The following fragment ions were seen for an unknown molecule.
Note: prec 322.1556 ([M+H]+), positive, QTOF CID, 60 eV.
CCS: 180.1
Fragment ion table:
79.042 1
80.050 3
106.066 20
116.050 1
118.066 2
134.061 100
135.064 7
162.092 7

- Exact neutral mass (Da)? 321.1477
- Ion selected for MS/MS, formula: C19H20N3O2+
- Precursor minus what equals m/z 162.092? C9H8N2O
- Provide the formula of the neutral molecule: C19H19N3O2
- Candidate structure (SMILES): O=C(NC1CCCOC1c1ccncc1)c1ccc2[nH]ccc2c1
